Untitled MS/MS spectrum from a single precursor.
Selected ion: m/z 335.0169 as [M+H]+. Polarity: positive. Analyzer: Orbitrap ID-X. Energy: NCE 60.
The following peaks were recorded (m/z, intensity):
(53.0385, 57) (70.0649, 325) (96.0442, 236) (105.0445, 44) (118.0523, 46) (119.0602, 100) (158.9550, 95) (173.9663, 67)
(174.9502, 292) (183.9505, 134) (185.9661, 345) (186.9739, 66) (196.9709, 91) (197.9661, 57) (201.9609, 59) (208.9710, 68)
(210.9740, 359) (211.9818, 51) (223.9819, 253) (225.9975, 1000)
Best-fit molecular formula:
C10H15BrN4O2S
Give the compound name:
N-[1-(5-bromopyrimidin-2-yl)pyrrolidin-3-yl]-N-methylmethanesulfonamide
Annotated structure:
CN(C1CCN(c2ncc(Br)cn2)C1)S(C)(=O)=O
